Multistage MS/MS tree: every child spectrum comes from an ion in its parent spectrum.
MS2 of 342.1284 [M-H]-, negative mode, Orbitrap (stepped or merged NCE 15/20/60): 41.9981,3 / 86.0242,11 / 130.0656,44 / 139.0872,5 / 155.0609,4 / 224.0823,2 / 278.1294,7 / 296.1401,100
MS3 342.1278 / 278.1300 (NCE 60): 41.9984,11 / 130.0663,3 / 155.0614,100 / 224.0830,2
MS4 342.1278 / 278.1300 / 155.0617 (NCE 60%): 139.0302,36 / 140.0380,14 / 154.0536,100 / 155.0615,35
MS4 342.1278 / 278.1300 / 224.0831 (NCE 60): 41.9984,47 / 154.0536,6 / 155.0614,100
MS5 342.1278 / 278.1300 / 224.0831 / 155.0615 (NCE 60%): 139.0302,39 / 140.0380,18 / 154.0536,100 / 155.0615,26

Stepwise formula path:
C18H20N3O2S-, minus CH4OS gives C17H16N3O-, minus C7H9NO gives C10H7N2-
C18H20N3O2S-, minus CH4OS gives C17H16N3O-, minus C4H6 gives C13H10N3O-, minus C3H3NO gives C10H7N2-
- Suggest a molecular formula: C18H21N3O2S
- Annotated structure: Cc1cccc2cc(C(=O)N3CSCC3C(=O)NCC3CC3)[nH]c12
